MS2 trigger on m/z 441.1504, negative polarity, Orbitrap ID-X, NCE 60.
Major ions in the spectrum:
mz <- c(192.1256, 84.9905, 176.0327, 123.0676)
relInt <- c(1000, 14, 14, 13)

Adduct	[M+HCOO]-
Formula	C17H19F3N6O2
Fragments	192.1256 C9H14N5-
Smiles	CN1CCN(c2cc(NC(=O)Nc3ccc(OC(F)(F)F)cc3)ncn2)CC1
